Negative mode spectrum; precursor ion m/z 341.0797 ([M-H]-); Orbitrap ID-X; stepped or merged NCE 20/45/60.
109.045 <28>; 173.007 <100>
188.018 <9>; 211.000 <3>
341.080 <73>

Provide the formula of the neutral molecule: C15H19FN2O2S2. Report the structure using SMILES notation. Cc1cc(S(=O)(=O)NCC(c2ccsc2)N(C)C)ccc1F.
